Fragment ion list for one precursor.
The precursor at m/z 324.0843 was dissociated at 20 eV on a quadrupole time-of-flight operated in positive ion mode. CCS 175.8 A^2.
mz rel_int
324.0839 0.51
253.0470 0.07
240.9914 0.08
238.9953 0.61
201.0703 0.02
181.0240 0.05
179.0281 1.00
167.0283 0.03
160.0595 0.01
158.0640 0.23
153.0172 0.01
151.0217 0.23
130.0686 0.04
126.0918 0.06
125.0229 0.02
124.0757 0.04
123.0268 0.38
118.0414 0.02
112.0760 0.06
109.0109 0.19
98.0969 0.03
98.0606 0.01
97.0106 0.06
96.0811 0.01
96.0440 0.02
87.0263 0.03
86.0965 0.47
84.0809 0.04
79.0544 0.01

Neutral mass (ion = [M+H]+): 324.0843 - 1.0073 = 323.0770 Da.
10 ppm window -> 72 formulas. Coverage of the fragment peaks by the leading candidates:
C9H20F2NO5PS +0.7 ppm, 71%
C9H12F3N7OS -1.8 ppm, 80%
C8H16F3N3O5S +2.3 ppm, 72%
C14H17N3O2S2 +2.5 ppm, 95%
C13H19ClFNO3S +3.7 ppm, 94%
C14H17N3O2S2 (+2.5 ppm, RDBE 8) gives the best fit to the product ions.
Main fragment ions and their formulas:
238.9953 C9H7N2O2S2+, loss of C5H11N
158.0640 C7H12NOS+, loss of C7H6N2OS
130.0686 C6H12NS+, loss of C8H6N2O2S
126.0918 C7H12NO+, loss of C7H6N2OS2
112.0760 C6H10NO+, loss of C8H8N2OS2
97.0106 C5H5S+, loss of C9H13N3O2S
86.0965 C5H12N+, loss of C9H6N2O2S2
For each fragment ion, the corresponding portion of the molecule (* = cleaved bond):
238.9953 *C(=O)CSc1nnc(Cc2cccs2)o1
158.0640 *SCC(=O)N(CC)C1CC1
126.0918 *CC(=O)N(CC)C1CC1
112.0760 *C(=O)N(CC)C1CC1
The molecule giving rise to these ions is CCN(C(=O)CSc1nnc(Cc2cccs2)o1)C1CC1 (C14H17N3O2S2).
